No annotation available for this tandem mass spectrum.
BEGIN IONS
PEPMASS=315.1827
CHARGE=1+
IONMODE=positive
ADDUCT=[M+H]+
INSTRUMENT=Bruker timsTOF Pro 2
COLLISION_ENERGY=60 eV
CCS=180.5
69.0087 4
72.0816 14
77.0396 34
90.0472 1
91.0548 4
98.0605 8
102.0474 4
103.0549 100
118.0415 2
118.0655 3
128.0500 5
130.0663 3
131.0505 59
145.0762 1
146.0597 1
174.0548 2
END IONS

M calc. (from [M+H]+): 315.1827 - 1.0073 = 314.1754 Da
Against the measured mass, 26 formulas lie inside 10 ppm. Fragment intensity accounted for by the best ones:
C17H22N4O2 +3.7 ppm, 100%
C12H23ClN8 +6.4 ppm, 93%
C10H19FN10O +8.6 ppm, 98%
Coverage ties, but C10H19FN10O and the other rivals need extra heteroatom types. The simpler C17H22N4O2 is right (+3.7 ppm; RDBE 9).
Major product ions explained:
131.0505 C9H7O+, loss of C8H16N4O
103.0549 C8H7+, loss of C9H16N4O2
98.0605 C5H8NO+, loss of C12H15N3O
77.0396 C6H5+, loss of C11H18N4O2; phenyl
72.0816 C4H10N+, loss of C13H13N3O2
Substructure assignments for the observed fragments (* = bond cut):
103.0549 *CCc1ccc(*)cc1
98.0605 *C(=O)N1CCCC1
77.0396 *c1ccc(*)cc1
72.0816 *N1CCCC1
What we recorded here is N-{2-[4-(3-ethyl-1,2,4-oxadiazol-5-yl)phenyl]ethyl}pyrrolidine-1-carboxamide, with formula C17H22N4O2 and SMILES CCc1noc(-c2ccc(CCNC(=O)N3CCCC3)cc2)n1.
